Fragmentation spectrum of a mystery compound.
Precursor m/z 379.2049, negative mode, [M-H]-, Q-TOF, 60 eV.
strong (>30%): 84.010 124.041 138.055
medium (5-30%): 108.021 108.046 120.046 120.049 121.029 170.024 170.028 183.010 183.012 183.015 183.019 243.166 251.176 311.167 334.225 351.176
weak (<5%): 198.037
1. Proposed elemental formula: C20H32N2O3S
2. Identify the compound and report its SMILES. C(=O)(CN1C(=O)CC2(CCSC2)C1=O)NC1CCC(C(C)(C)CC)CC1
